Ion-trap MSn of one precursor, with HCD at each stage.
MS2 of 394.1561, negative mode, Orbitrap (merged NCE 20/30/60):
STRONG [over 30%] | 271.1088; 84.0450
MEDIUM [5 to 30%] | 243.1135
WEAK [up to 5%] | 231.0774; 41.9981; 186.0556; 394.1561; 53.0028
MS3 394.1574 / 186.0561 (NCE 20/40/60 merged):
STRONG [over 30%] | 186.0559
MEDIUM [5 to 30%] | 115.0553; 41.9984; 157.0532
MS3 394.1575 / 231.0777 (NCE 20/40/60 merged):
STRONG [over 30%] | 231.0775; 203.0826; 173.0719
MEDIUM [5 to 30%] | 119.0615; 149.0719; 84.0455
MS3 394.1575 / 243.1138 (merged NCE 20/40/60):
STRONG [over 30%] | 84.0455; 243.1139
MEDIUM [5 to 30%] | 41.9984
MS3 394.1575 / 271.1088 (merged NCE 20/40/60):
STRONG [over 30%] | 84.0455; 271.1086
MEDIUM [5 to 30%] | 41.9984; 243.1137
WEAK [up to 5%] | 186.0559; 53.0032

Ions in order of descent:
C22H21FN3O3-, minus C11H13FN2O gives C11H8NO2-
C22H21FN3O3-, minus C10H10FN gives C12H11N2O3-
C22H21FN3O3-, minus C8H6FNO gives C14H15N2O2-
C22H21FN3O3-, minus C7H6FN gives C15H15N2O3-
Question: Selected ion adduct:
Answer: [M-H]-
Question: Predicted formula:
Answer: C22H22FN3O3
Question: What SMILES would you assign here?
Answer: O=C(Nc1ccc(CN2CCCC2=O)cc1)C1CC(=O)N(c2ccccc2F)C1
